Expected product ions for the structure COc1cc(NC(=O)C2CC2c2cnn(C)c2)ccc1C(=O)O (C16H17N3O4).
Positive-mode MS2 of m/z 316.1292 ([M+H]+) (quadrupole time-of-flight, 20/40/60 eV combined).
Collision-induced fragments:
# Tall
150.055 [C8H8NO2+] / 298.120 [C16H16N3O3+]
# Medium
80.050 [C5H6N+] / 94.066 [C6H8N+] / 107.037 [C6H5NO+] / 121.076 [C7H9N2+] / 149.071 [C8H9N2O+] / 151.052
